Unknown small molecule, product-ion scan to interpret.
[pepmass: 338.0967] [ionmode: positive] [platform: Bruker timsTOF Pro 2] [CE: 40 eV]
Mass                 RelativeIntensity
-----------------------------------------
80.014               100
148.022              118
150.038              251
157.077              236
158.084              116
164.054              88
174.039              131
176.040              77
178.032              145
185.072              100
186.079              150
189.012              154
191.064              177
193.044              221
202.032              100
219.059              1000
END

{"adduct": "[M+H]+", "neutral_mass": "337.0885", "precursor_ion": "C18H16N3O2S+", "fragments": "219.059 C11H11N2OS+; 193.044 C9H9N2OS+; 191.064 C10H11N2S+; 189.012 C9H5N2OS+; 186.079 C11H10N2O+", "formula": "C18H15N3O2S", "rdbe": "13", "groups": "nitrile, benzene ring, thiophene", "name": "3-{2-[3-(5-methylthiophen-2-yl)-6-oxo-1,6-dihydropyridazin-1-yl]ethoxy}benzonitrile", "smiles": "Cc1ccc(-c2ccc(=O)n(CCOc3cccc(C#N)c3)n2)s1"}
